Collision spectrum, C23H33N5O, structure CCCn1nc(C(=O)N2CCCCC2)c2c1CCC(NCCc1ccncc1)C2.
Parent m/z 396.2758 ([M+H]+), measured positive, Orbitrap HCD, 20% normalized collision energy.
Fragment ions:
94.065,19[C6H8N+]  106.065,2[C7H8N+]  218.130,3[C12H16N3O+]  291.219,16[C16H27N4O+]  303.219,100[C17H27N4O+]  396.277,6[C23H34N5O+]
